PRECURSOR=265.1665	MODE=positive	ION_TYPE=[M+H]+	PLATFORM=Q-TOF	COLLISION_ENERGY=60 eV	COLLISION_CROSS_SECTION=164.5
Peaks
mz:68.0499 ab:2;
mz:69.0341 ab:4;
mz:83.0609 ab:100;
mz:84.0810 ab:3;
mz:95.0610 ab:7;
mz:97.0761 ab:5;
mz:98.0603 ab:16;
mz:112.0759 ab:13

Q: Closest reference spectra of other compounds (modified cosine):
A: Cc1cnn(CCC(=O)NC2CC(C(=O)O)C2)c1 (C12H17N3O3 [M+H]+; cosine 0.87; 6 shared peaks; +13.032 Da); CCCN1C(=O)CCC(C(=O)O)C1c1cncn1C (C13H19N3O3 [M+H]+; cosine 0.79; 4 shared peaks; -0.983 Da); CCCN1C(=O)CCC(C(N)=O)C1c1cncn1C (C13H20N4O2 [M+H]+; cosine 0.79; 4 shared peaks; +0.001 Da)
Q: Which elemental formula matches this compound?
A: C13H20N4O2
Q: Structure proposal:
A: Cc1cnn(CCC(=O)N2CCNC(=O)C2(C)C)c1
